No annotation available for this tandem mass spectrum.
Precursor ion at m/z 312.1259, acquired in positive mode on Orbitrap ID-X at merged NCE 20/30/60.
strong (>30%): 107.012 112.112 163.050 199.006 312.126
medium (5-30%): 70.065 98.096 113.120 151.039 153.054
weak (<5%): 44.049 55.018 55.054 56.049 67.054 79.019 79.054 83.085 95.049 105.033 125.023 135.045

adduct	[M+H]+
fragments	199.006 C8H7O4S+; 112.112 C7H14N+; 107.012 C6H3O2+
formula	C15H21NO4S
groups	sulfonamide, benzene ring, piperidine
smiles	CC1CC(C)CN(S(=O)(=O)c2ccc3c(c2)OCCO3)C1
